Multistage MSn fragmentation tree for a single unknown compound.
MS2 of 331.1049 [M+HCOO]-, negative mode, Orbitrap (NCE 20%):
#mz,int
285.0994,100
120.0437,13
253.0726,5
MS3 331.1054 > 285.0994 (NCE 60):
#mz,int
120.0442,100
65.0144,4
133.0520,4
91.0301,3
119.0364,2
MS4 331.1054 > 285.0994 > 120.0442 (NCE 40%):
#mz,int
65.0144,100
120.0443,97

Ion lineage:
C15H15N4O5- -(CH2O2)-> C14H13N4O3- -(C9H9O3)-> C5H4N4-
What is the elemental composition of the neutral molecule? C14H14N4O3. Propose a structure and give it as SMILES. N#Cc1c(NCc2cc3c(cc2OC)OCO3)n[nH]c1C.
